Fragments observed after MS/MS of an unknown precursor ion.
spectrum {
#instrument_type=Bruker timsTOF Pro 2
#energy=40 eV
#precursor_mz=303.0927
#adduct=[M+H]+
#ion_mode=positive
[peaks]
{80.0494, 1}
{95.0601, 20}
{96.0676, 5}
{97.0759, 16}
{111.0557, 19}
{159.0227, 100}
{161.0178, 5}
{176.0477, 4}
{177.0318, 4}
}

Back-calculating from [M+H]+, 303.0927 - 1.0073 yields a neutral mass of 302.0854 Da.
Accurate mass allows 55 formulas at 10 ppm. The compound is C11H15FN4O3S (+1.8 ppm, 6 rings plus double bonds).
How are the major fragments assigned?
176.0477 C5H10N3O2S+, loss of C6H6FNO
161.0178 C5H6FN2OS+, loss of C6H10N2O2
159.0227 C5H7N2O2S+, loss of C6H9FN2O
111.0557 C5H7N2O+, loss of C6H9FN2O2S
97.0759 C5H9N2+, loss of C6H7FN2O3S
96.0676 C5H8N2+, loss of C6H8FN2O3S
95.0601 C5H7N2+, loss of C6H9FN2O3S
The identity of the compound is c1nn(C)c(C)c1S(=O)(=O)Nc1cc(C(C)(C)F)on1, formula C11H15FN4O3S.
